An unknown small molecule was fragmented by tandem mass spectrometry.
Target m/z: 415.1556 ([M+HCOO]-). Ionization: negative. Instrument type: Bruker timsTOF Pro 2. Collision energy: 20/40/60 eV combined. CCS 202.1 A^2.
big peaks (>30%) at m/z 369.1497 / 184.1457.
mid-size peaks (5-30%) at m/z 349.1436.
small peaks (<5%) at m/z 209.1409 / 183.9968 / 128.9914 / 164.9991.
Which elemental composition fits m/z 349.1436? C17H22ClN4O2-. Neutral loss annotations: CH2O2 (formic acid from the adduct) to 369.1497. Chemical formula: C17H24ClFN4O2. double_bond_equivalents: 7. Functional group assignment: amide, tertiary amine, urea, benzene ring, piperazine, aryl fluoride, aryl chloride. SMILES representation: N(Cc1ccc(Cl)cc1F)C(=O)N1CCN(CC(=O)NC(C)C)CC1. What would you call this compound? N-[(4-chloro-2-fluorophenyl)methyl]-4-{[(propan-2-yl)carbamoyl]methyl}piperazine-1-carboxamide.
